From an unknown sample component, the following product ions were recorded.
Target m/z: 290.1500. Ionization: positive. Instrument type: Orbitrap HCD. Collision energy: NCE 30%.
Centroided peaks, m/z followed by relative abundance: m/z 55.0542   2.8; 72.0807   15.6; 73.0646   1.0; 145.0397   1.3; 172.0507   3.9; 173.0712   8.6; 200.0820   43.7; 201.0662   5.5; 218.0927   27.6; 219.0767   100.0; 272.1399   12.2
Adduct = [M+H]+
Formula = C15H19N3O3
Smiles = CCn1nc(C(=O)NC(C)(C)CO)c(=O)c2ccccc21
